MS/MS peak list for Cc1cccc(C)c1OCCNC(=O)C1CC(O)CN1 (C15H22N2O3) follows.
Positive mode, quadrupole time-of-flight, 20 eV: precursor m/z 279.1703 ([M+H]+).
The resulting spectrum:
major (above 30% of base peak): 86.060 [C4H8NO+] / 279.171 [C15H23N2O3+] / 166.123 [C10H16NO+]. moderate (5-30%): 157.098 [C7H13N2O2+]. minor (below 5%): 68.050 [C4H6N+].
